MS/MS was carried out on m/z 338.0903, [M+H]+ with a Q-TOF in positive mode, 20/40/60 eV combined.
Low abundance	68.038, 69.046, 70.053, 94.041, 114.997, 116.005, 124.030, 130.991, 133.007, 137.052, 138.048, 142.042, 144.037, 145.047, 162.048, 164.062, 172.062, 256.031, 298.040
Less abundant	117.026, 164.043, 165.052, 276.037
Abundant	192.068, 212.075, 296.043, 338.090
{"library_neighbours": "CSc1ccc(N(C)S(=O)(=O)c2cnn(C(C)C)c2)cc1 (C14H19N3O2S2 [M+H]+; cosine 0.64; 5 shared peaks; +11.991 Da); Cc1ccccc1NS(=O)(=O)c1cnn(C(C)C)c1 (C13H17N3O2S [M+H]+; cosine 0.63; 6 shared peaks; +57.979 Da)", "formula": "C11H14F3N5O2S", "smiles": "C(F)(F)(F)c1nn(C)cc1NS(=O)(=O)c1cnn(C(C)C)c1"}
